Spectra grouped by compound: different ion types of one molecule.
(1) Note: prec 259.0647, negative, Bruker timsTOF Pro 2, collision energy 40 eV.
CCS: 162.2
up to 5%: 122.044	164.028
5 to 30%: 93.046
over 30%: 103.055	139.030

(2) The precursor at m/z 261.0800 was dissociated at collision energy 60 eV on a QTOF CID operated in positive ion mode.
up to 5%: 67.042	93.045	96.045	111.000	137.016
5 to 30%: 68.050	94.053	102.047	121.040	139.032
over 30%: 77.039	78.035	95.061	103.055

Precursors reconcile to 260.0720 from 259.0647 as [M-H]-; 260.0727 from 261.0800 as [M+H]+.
{"formula": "C14H13ClN2O", "fragments": "from the [M-H]- precursor, 103.055 C8H7-; 93.046 C5H5N2-", "name": "2-(4-chlorophenyl)-N-(pyridin-3-yl)propanamide", "smiles": "CC(C(=O)Nc1cccnc1)c1ccc(Cl)cc1"}
